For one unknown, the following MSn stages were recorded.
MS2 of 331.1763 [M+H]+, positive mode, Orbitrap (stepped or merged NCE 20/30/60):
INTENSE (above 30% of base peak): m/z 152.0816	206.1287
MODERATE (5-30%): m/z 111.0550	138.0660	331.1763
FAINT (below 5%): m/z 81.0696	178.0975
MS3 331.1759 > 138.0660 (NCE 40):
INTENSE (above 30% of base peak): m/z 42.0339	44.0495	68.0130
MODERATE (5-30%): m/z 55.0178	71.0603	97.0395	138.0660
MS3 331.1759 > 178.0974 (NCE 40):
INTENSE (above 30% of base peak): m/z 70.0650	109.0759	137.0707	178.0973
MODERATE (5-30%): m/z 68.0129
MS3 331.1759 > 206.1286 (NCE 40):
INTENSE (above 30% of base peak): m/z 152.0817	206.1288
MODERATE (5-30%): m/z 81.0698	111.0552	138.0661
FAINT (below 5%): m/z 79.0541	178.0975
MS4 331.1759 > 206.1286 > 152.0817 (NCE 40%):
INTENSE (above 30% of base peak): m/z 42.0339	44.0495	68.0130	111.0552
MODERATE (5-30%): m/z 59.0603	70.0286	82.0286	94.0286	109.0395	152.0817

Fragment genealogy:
C17H23N4O3+ -(C11H15NO2)-> C6H8N3O+
C17H23N4O3+ -(C8H11NO2)-> C9H12N3O+
C17H23N4O3+ -(C6H7NO2)-> C11H16N3O+ -(C4H6)-> C7H10N3O+
From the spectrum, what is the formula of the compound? C17H22N4O3. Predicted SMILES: COc1cc(N2CCCC(COc3cccc(OC)n3)C2)ncn1.
